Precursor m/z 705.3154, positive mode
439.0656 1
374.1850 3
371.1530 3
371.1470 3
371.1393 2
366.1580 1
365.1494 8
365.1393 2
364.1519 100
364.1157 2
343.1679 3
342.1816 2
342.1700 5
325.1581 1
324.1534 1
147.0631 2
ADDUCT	[2M+Na]+
FORMULA	C20H23NO4
FRAGMENTS	364.1519 C20H23NNaO4+
NAME	2-[3-(hydroxymethyl)phenoxy]-1-[3-(phenoxymethyl)azetidin-1-yl]propan-1-one
SMILES	c1cccc(OCC2CN(C(=O)C(C)Oc3cccc(CO)c3)C2)c1
INSTRUMENT	Bruker timsTOF Pro 2
COLLISION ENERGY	20/40/60 eV combined
CCS	252.1
